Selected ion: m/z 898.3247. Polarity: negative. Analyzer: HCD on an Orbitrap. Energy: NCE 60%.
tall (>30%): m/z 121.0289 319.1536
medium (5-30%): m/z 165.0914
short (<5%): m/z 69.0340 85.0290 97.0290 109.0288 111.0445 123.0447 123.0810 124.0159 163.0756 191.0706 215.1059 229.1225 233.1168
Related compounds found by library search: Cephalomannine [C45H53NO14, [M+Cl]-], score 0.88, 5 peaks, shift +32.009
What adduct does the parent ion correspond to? [M+HCOO]-
Formula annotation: C47H51NO14
Molecular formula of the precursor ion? C48H52NO16-
Rings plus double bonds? 23
Assign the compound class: Lipids and lipid-like molecules > Prenol lipids > Diterpenoids
Structure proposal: O=C(C)OC12COC1CC(O)C1(C)C(=O)C(OC(C)=O)C3=C(C)C(OC(=O)C(O)C(NC(=O)c4ccccc4)c4ccccc4)CC(O)(C(OC(=O)c4ccccc4)C21)C3(C)C
Give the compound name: 7-Epitaxol
Which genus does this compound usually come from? Taxus
